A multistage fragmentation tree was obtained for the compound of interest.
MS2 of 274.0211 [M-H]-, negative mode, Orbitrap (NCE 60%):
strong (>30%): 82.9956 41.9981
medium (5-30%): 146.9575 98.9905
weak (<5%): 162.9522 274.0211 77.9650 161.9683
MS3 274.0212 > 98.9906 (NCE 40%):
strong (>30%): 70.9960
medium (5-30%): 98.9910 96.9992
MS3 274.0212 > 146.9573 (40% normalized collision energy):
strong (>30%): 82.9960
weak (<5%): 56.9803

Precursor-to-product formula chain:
C10H12NO4S2- -(C6H9NO2)-> C4H3O2S2-
Molecular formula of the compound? C10H13NO4S2. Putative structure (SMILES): c1(S(=O)(=O)NC(=O)C2(C)CCOC2)cccs1. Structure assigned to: 3-methyl-N-(thiophene-2-sulfonyl)oxolane-3-carboxamide.
